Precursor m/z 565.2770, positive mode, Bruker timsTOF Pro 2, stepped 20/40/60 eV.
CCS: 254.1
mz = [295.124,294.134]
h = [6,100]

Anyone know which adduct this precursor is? [2M+Na]+
Monoisotopic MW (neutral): 271.1433
Provide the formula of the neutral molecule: C14H17N5O
Total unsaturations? 9
